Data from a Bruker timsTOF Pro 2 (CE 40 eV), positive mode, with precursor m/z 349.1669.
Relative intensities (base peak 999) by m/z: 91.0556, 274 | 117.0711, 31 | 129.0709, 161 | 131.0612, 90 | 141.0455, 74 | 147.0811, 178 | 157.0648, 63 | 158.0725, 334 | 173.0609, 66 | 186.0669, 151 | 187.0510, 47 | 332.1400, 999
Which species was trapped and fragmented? [M+H]+
Suggest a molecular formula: C20H20N4O2
Best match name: 1-[4-(4-phenylbutanamido)phenyl]-1H-pyrazole-3-carboxamide
Translate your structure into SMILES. c1cccc(CCCC(=O)Nc2ccc(-n3ccc(C(N)=O)n3)cc2)c1
